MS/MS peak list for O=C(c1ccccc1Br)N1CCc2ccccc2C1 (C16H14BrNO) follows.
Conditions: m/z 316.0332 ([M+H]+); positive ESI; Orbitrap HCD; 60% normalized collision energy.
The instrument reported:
                 Mass    Relative intensity
-------------------------------------------
              182.945                   100
              181.961                     2
              172.961                     4
              117.070                     5
              115.055                     5
               94.042                    10
               91.054                     2
